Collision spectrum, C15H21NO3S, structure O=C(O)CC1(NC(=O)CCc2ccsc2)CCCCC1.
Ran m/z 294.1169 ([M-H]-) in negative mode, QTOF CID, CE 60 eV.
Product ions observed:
s (>30%): 96.0041 [C5H4S-],111.0280 [C6H7S-] | m (5-30%): 82.9965 [C4H3S-] | w (<5%): 156.1019 [C8H14NO2-]
